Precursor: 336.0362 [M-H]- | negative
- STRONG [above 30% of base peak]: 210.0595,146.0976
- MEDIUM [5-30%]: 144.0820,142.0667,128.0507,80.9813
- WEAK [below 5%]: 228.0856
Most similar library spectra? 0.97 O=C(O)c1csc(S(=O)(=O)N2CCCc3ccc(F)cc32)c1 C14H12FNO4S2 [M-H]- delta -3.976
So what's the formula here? C15H15NO4S2
2D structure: CC1CCN(S(=O)(=O)c2cc(C(=O)O)cs2)c2ccccc21
MS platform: Bruker timsTOF Pro 2
CE: stepped 20/40/60 eV
Collision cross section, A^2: 175.1
